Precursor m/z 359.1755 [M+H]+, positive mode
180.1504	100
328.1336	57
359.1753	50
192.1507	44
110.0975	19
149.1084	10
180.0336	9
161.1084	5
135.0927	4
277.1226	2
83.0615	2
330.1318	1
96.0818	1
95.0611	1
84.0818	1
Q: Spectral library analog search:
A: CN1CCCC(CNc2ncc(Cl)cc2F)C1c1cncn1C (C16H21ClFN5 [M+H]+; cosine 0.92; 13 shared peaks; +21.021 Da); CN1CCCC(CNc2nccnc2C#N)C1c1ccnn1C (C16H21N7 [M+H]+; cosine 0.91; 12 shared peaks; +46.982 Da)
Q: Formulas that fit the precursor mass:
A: C17H27ClF4O (-1.2 ppm), C15H32ClO5P (+1.8 ppm), C18H23ClN6 (+2.7 ppm), C14H31ClN2O4S (-3.0 ppm); 66 CHNOPSFCl formulas within 10 ppm
Q: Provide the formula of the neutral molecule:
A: C18H23ClN6
Q: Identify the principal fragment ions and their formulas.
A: 328.1336 C17H19ClN5+; 180.1504 C10H18N3+; 180.0336 C8H7ClN3+; 110.0975 C7H12N+
Q: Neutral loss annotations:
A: CH5N (methylamine) to 328.1336
Q: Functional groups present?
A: tertiary amine, nitrile, pyridine, piperidine, pyrazole, aryl chloride
Q: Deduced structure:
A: Cc1c(Cl)cnc(NCC2CCCN(C)C2c2ccnn2C)c1C#N
Q: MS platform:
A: Bruker timsTOF Pro 2
Q: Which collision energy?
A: 20 eV
Q: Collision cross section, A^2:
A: 187.2
